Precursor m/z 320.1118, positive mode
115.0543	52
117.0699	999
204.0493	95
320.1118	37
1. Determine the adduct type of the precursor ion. [M+H]+
2. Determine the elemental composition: C15H12F3N5
3. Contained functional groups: benzene ring, pyrimidine, trifluoromethyl
4. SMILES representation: FC(F)(F)c1cc(NCC2Cc3ccccc32)n2ncnc2n1
5. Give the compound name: N-({bicyclo[4.2.0]octa-1,3,5-trien-7-yl}methyl)-5-(trifluoromethyl)-[1,2,4]triazolo[1,5-a]pyrimidin-7-amine
6. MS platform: Orbitrap ID-X
7. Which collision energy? NCE 30
